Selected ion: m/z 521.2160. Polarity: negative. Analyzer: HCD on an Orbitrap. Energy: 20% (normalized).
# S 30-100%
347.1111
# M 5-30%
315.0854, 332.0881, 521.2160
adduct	[M-H]-
candidate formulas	C21H39ClF3N2O5P (-0.9 ppm), C21H40ClFO11 (-2.0 ppm), C21H44FO7PS2 (-3.3 ppm), C30H34O8 (-4.0 ppm); 175 CHNOPSFCl formulas within 5 ppm
formula	C30H34O8
fragments	347.1111 C18H19O7-; 332.0881 C17H16O7-; 315.0854 C17H15O6-
rdbe	14
smiles	COC(=O)C1(Cc2ccc(O)c(CC=C(C)C)c2)OC(=O)C(OC)=C1c1cc(O)c(O)c(CC=C(C)C)c1
